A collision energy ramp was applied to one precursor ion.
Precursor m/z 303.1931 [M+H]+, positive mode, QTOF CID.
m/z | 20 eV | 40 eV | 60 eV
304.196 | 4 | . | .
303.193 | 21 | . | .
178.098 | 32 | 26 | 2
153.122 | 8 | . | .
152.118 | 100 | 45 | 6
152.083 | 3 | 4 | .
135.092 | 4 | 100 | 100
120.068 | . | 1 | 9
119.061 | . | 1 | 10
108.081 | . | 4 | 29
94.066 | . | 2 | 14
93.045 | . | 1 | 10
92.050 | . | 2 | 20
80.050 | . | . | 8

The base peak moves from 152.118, C8H14N3+, at the lowest energy to 135.092, C8H11N2+, at the highest.
{"fragments": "178.098 C9H12N3O+, 152.118 C8H14N3+, 135.092 C8H11N2+, 94.066 C6H8N+, 92.050 C6H6N+", "formula": "C15H22N6O", "smiles": "CCc1nn(C)cc1NC(=O)NCc1cc(N(C)C)ccn1"}
